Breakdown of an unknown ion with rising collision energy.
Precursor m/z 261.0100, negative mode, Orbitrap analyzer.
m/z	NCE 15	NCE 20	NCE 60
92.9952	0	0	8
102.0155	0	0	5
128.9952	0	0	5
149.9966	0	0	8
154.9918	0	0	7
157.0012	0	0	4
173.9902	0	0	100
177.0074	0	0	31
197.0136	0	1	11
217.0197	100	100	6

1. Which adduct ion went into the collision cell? [M-H]-
2. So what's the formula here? C7H4F6N2O2
3. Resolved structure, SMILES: Cn1nc(C(F)(F)F)c(C(=O)O)c1C(F)(F)F
